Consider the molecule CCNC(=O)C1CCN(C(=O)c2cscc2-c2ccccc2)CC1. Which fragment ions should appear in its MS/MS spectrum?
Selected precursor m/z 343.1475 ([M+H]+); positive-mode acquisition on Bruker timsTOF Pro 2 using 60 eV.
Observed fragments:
- abundant: 115.055
- less abundant: 187.022 [C11H7OS+]; 159.027 [C10H7S+]
